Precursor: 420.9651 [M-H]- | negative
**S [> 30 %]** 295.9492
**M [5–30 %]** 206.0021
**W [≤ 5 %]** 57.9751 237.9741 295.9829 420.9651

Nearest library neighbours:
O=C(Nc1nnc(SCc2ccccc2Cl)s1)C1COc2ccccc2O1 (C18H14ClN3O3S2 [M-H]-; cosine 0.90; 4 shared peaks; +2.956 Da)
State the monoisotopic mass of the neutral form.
421.9733
Molecular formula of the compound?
C16H11ClN4O2S3
Which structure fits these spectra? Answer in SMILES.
O=S1(=O)N=C(Nc2nnc(SCc3ccccc3Cl)s2)c2ccccc21
Which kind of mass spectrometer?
Orbitrap ID-X
Collision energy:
30% (normalized)
